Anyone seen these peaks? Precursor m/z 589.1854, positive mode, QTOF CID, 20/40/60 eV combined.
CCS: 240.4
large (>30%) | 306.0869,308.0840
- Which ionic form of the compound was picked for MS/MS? [2M+Na]+
- Enter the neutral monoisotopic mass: 283.0975
- Which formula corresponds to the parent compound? C14H18ClNO3
